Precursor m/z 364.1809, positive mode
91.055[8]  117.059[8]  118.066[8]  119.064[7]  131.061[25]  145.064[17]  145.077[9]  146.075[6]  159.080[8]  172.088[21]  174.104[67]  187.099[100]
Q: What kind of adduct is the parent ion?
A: [M+H]+
Q: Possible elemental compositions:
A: C17H25N5O2S (+2.0 ppm), C16H27ClFN3O3 (+3.1 ppm), C12H26ClN9S (+4.4 ppm), C24H26ClN (-4.8 ppm), C14H21N9O3 (-8.6 ppm); 55 CHNOPSFCl formulas within 10 ppm
Q: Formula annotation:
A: C17H25N5O2S
Q: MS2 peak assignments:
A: 187.099 C10H11N4+; 174.104 C10H12N3+; 172.088 C10H10N3+
Q: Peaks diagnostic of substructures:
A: 91.055 = benzyl/tropylium
Q: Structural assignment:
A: CC(c1ccc(-n2cncn2)cc1)N(C)S(=O)(=O)N1CCCCCC1
Q: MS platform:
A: Bruker timsTOF Pro 2
Q: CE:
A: 60 eV
Q: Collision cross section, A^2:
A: 197.7
